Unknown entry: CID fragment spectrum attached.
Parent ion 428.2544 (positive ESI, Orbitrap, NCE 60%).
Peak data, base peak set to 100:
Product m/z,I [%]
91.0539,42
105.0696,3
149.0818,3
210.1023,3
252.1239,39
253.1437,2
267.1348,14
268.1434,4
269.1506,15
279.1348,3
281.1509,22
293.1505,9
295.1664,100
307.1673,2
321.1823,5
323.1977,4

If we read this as [M+H]+, the neutral should be 428.2544 - 1.0073 = 427.2471 Da.
34 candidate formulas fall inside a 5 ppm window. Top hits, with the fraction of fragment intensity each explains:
C21H34FN3O5 -2.6 ppm, 96%
C25H29N7 -3.1 ppm, 100%
C22H38FN3S2 -4.7 ppm, 97%
Fragment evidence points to C25H29N7; deviation -3.1 ppm, 15 rings plus double bonds.
Explaining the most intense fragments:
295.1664 C16H19N6+, loss of C9H11N
281.1509 C15H17N6+, loss of C10H13N
269.1506 C14H17N6+, loss of C11H13N
252.1239 C14H14N5+, loss of C11H16N2
91.0539 C7H7+, loss of C18H23N7; benzyl/tropylium
Substructure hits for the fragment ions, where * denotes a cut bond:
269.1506 *N(*)c1nc(Nc2ccc(C)c(C)c2)c2cnn(C)c2n1
252.1239 *c1nc(Nc2ccc(C)c(C)c2)c2cnn(C)c2n1
91.0539 *Cc1ccccc1
Structure: Cc1ccc(Nc2nc(N3CCN(Cc4ccccc4)CC3)nc3c2cnn3C)cc1C (C25H29N7).
